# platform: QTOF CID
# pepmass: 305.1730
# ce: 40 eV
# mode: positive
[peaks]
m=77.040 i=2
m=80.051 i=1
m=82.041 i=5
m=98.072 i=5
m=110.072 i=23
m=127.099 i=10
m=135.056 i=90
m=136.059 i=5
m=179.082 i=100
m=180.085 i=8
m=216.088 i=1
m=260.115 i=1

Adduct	[M+H]+
Formula	C14H20N6O2
Fragments	179.082 C9H11N2O2+, 135.056 C7H7N2O+, 127.099 C5H11N4+, 110.072 C5H8N3+, 82.041 C3H4N3+
Smiles	CCn1ncnc1CNC(=O)c1n[nH]c2c1CC(C)OC2C
